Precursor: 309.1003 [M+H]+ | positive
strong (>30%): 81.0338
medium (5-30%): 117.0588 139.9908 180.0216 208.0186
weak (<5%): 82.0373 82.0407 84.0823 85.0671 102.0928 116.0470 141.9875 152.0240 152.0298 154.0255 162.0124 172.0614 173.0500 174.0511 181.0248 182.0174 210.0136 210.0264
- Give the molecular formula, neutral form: C15H17ClN2O3
- Assign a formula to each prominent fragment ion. 208.0186 C10H7ClNO2+; 180.0216 C9H7ClNO+; 139.9908 C6H3ClNO+; 117.0588 C8H7N+; 102.0928 C5H12NO+; 81.0338 C5H5O+
- Proposed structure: O=C(c1cc(Cl)c[nH]1)N(Cc1ccco1)CC1CCCO1
- Instrument: Bruker timsTOF Pro 2
- Energy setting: 40 eV
- Collision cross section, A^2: 169.4
